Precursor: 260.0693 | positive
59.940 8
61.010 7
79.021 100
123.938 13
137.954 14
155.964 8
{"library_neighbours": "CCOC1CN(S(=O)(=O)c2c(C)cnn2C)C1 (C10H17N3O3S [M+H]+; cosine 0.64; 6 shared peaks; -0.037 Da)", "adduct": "[M+Na]+", "formula": "C12H12FNO3", "rdbe": "7", "instrument": "Orbitrap ID-X", "collision_energy": "NCE 60"}
